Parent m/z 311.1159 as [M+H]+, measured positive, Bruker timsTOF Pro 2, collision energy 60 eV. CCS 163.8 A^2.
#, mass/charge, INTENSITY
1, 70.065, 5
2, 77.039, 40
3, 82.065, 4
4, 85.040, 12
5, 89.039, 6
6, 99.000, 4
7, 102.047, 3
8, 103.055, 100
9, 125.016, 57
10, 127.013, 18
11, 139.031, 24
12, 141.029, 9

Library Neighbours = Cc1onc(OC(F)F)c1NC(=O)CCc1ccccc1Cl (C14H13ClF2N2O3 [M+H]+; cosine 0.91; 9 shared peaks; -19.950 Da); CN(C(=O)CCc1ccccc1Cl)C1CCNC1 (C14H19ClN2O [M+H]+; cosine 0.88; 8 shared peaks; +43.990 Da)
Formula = C15H19ClN2O3
Precursor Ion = C15H20ClN2O3+
Fragments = 139.031 C8H8Cl+; 125.016 C7H6Cl+; 103.055 C8H7+; 85.040 C3H5N2O+; 77.039 C6H5+
Diagnostic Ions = 125.016 = chlorobenzyl, 77.039 = phenyl, 70.065 = pyrrolinium (proline/pyrrolidine immonium)
Smiles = C(Cc1cccc(Cl)c1)C(=O)NC1CCN(C(=O)OC)C1
